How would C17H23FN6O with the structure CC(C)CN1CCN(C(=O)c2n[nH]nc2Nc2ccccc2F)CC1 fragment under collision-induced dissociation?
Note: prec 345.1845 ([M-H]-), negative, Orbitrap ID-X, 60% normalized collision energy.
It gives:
42.009  5, 98.097  8, 110.041  7, 120.025  9, 135.036  100, 142.040  19, 143.061  2, 157.040  4, 157.076  3, 174.023  5, 175.030  2, 184.087  7
